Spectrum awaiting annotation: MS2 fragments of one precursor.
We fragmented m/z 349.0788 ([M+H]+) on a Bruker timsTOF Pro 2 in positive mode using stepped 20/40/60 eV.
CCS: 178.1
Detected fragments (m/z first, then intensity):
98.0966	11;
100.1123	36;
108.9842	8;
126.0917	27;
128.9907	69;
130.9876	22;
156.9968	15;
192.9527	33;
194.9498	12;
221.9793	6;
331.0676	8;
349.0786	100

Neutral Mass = 348.0711
Precursor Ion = C14H19ClFN2O3S+
Fragments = 331.0676 C14H17ClFN2O2S+; 221.9793 C7H6ClFNO2S+; 192.9527 C6H3ClFO2S+; 128.9907 C6H3ClF+; 126.0917 C7H12NO+; 108.9842 C6H2Cl+; 100.1123 C6H14N+; 98.0966 C6H12N+
Neutral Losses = H2O (water) to 331.0676
Formula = C14H18ClFN2O3S
Rdbe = 6
Groups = amide; sulfonamide; benzene ring; aryl fluoride; aryl chloride
Smiles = O=C(CNS(=O)(=O)c1ccc(F)c(Cl)c1)N1CCCCCC1
